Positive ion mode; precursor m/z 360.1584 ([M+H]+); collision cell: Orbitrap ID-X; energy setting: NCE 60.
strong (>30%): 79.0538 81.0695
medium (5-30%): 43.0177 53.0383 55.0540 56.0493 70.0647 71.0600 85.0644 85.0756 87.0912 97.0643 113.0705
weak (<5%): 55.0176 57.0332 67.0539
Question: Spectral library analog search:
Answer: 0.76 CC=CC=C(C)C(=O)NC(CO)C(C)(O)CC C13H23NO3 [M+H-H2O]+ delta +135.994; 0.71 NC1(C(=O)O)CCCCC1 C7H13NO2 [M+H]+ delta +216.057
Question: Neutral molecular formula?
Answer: C15H25N3O5S
Question: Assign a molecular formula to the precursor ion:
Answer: C15H26N3O5S+
Question: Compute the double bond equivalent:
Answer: 5
Question: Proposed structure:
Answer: O=C(NC1CC1)C(=O)N1CCN(S(=O)(=O)CC2CCCCO2)CC1
